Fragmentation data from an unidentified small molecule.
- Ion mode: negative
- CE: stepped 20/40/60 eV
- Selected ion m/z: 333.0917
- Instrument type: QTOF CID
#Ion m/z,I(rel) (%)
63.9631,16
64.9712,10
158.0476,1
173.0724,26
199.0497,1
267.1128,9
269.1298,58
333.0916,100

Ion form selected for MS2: [M-H]-. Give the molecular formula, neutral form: C16H18N2O4S. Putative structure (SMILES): C1CC(CC(=O)Nc2ccc3nc(C4CC4)oc3c2)CS1(=O)=O.
